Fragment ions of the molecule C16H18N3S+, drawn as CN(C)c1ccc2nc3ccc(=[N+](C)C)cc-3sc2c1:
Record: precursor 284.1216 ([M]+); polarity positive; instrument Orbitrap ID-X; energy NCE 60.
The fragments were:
225.0480 31
239.0636 30
240.0713 167
241.0790 125
254.0744 32
268.0899 999
269.0978 46
284.1216 69
